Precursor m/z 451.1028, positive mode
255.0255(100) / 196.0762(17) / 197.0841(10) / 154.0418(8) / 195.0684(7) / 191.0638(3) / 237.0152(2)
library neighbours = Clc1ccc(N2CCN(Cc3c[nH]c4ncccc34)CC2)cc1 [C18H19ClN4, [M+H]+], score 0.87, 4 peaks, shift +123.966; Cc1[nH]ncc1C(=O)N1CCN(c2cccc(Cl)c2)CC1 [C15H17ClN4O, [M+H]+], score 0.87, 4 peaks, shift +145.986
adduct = [M+H]+
formula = C20H23ClN4O2S2
fragments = 255.0255 C10H11N2O2S2+; 197.0841 C10H14ClN2+; 154.0418 C8H9ClN+
class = Diazinanes / Piperazines
smiles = Cc1cc(-c2c(C)sc(C)c2S(=O)(=O)N2CCN(c3cccc(Cl)c3)CC2)n[nH]1
name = 1-(3-CHLOROPHENYL)-4-{[2,5-DIMETHYL-4-(3-METHYL-1H-PYRAZOL-5-YL)THIOPHEN-3-YL]SULFONYL}PIPERAZINE
instrument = Orbitrap ID-X
collision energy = NCE 30
